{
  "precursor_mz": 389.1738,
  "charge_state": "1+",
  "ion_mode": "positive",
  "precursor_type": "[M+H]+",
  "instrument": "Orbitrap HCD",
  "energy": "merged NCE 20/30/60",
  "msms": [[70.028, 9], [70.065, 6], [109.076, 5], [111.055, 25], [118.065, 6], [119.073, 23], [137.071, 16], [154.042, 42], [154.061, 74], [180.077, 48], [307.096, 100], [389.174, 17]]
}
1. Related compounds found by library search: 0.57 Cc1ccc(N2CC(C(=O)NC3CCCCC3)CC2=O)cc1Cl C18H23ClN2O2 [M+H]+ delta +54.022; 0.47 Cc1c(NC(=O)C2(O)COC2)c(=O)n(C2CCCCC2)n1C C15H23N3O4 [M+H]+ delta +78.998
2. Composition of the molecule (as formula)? C20H25ClN4O2
3. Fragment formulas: 307.096 C14H16ClN4O2+, 180.077 C8H10N3O2+, 154.061 C6H8N3O2+
4. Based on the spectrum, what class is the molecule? Piperazines
5. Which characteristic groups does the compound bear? aniline nitrogen, benzene ring, piperazine, pyrimidine, aryl chloride
6. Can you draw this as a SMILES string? O=c1cc(N2CCN(c3cccc(Cl)c3)CC2)[nH]c(=O)n1C1CCCCC1
